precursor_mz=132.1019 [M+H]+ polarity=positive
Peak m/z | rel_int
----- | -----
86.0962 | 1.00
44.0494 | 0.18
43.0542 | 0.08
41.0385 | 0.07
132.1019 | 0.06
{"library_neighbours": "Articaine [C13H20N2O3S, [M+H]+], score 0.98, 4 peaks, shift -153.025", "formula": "C6H13NO2", "fragments": "86.0962 C5H12N+; 44.0494 C2H6N+; 43.0542 C3H7+; 41.0385 C3H5+", "diagnostic_ions": "86.0962 = leucine/isoleucine immonium", "np_class": "Amino acids and Peptides; Small peptides; Aminoacids", "groups": "carboxylic acid, primary amine", "smiles": "C(C)(C)CC(N)C(=O)O", "reported_from": "Caenorhabditis elegans, Homo sapiens and others", "instrument": "Orbitrap ID-X", "collision_energy": "stepped or merged NCE 15/20/60"}
